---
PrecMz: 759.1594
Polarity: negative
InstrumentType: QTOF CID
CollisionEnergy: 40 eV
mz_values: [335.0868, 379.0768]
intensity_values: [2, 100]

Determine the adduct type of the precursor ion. [2M-H]-. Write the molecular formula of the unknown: C17H17FN2O5S. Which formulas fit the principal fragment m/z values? 379.0768 C17H16FN2O5S-.
